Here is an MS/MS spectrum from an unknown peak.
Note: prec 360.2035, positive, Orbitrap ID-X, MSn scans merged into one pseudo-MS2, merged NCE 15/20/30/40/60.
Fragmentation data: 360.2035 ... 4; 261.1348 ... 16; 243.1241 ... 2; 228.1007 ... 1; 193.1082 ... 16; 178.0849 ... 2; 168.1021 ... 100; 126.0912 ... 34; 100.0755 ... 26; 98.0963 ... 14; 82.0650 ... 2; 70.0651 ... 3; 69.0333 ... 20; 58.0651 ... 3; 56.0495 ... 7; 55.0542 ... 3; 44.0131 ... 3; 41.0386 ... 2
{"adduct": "[M+H]+", "formula": "C18H25N5O3", "smiles": "Cc1cc2c(c(NC(=O)CC(C)N3CCCCC3=O)nn2C)c(=O)n1C"}
